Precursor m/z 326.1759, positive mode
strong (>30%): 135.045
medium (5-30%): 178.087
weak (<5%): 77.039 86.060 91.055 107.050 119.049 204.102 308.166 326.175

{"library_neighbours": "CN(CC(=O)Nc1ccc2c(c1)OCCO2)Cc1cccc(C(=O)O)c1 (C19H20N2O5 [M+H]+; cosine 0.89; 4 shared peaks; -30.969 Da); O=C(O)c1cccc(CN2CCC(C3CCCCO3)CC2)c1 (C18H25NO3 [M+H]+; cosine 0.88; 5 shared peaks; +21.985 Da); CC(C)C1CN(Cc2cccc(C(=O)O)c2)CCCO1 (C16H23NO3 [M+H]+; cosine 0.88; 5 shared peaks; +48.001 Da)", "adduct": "[M+H]+", "neutral_mass": "325.1678", "formula": "C20H23NO3", "diagnostic_ions": "91.055 = benzyl/tropylium; 77.039 = phenyl", "smiles": "O=C(O)c1cccc(CN2CCC(c3ccccc3)C(CO)C2)c1", "name": "rac-3-{[(3R,4R)-3-(hydroxymethyl)-4-phenylpiperidin-1-yl]methyl}benzoic acid", "instrument": "Bruker timsTOF Pro 2", "collision_energy": "40 eV", "ccs": "180.1"}
